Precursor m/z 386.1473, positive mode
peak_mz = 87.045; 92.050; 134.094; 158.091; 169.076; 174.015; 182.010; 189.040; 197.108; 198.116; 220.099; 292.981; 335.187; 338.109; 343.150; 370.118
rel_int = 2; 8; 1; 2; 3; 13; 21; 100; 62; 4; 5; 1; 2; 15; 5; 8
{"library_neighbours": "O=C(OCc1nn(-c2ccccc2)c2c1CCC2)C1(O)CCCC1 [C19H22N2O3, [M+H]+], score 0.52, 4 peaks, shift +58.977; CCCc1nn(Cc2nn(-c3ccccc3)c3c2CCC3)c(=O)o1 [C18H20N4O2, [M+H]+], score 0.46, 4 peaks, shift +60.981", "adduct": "[M+Na]+", "formula": "C21H21N3O3", "groups": "amide; methoxy; benzene ring; pyrazole", "smiles": "COc1cccc(C(N)=O)c1OCc1nn(-c2ccccc2)c2c1CCC2", "instrument": "Bruker timsTOF Pro 2", "collision_energy": "40 eV", "ccs": "261.6"}
